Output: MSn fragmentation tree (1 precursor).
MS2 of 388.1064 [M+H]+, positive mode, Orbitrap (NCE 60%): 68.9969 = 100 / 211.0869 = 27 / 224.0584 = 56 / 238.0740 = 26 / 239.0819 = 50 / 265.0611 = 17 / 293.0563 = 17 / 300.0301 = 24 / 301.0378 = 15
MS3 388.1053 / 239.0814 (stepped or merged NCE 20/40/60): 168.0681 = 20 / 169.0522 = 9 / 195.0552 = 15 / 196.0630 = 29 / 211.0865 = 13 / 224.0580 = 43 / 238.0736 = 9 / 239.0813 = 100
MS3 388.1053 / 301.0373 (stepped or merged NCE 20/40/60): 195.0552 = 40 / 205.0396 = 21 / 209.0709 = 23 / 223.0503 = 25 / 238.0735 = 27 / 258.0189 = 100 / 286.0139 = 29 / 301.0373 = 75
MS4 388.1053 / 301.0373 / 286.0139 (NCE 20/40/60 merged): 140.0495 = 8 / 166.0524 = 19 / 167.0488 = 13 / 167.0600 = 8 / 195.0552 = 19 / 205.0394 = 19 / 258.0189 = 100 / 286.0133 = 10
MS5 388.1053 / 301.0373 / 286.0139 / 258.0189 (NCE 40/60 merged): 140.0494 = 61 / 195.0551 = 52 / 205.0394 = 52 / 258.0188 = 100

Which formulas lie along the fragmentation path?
C19H19ClN3O4+, minus C4H9NO gives C15H10ClN2O3+, minus CH3 gives C14H7ClN2O3+, minus CO gives C13H7ClN2O2+
Question: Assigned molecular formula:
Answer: C19H18ClN3O4
Question: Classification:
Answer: Azoles / Pyrazoles
Question: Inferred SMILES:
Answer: CCNC(=O)c1[nH]nc(-c2cc(Cl)c(O)cc2O)c1-c1ccc(OC)cc1
